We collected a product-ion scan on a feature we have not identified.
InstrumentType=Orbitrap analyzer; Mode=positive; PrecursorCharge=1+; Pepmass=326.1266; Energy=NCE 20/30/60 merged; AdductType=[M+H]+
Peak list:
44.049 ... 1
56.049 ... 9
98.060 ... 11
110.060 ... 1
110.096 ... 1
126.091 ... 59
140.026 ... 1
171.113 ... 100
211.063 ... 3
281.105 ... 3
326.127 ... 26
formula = C15H20ClN3O3
smiles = CC(C(=O)Nc1ccccc1Cl)N1CCC(O)(C(N)=O)CC1
